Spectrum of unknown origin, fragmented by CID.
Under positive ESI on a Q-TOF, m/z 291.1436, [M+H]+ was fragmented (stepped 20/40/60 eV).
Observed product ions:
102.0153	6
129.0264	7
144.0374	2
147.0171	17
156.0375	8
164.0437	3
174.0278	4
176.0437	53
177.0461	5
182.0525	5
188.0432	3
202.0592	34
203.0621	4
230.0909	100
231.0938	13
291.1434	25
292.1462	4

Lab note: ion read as [M+H]+, so M = 291.1436 - 1.0073 = 290.1363 Da.
Formula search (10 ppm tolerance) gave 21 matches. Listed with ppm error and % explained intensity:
C8H19N8O2P -1.8 ppm, 90%
C12H17F3N4O +3.0 ppm, 89%
C10H14N10O +3.9 ppm, 88%
C10H22N6S2 +5.5 ppm, 88%
The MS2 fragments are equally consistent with C12H17F3N4O and with C8H19N8O2P; C12H17F3N4O is the formula (+3.0 ppm, RDBE 5).
Main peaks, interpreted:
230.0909 C10H11F3N3+, loss of C2H7NO
202.0592 C8H7F3N3+, loss of C4H11NO
182.0525 C8H6F2N3+, loss of C4H12FNO
176.0437 C6H5F3N3+, loss of C6H13NO
174.0278 C6H3F3N3+, loss of C6H15NO
147.0171 C5H2F3N2+, loss of C7H16N2O
129.0264 C5H3F2N2+, loss of C7H15FN2O
Fragment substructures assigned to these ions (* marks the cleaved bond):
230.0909 *C1CCN(c2nccc(C(F)(F)F)n2)CC1
147.0171 *c1nccc(C(F)(F)F)n1
Hence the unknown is OCCNC1CCN(c2nccc(C(F)(F)F)n2)CC1, corresponding to C12H17F3N4O.
